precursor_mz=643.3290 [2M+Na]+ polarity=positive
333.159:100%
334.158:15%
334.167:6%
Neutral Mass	310.1693
Formula	C16H23FN2O3
Instrument	Bruker timsTOF Pro 2
Collision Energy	40 eV
Ccs	236.8
